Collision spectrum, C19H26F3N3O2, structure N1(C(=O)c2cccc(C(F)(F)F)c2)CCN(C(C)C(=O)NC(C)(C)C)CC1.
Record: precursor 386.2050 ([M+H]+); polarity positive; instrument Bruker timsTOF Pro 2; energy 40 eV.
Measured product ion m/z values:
S (>30%):
173.021 [C8H4F3O+]	242.079 [C12H11F3NO+]	285.121 [C14H16F3N2O+]
M (5-30%):
216.064 [C10H9F3NO+]
W (<5%):
113.107 [C6H13N2+]
CCS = 200.3
